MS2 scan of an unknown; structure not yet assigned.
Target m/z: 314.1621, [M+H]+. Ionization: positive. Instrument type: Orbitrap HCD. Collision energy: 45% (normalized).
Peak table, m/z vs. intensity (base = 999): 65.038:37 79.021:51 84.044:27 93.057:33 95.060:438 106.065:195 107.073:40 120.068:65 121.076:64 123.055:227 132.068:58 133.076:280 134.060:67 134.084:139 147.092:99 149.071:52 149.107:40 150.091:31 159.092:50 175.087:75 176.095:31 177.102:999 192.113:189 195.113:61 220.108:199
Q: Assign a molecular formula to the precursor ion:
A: C16H20N5O2+
Q: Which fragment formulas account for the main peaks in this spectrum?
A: 177.102 C10H13N2O+, 133.076 C8H9N2+, 95.060 C5H7N2+
Q: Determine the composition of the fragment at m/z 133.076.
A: C8H9N2+
Q: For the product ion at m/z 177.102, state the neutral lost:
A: C6H7N3O
Q: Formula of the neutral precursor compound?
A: C16H19N5O2
Q: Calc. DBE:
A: 10
Q: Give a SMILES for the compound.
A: Cc1cc(C(=O)NCc2cccc(N3CCOCC3)n2)cnn1
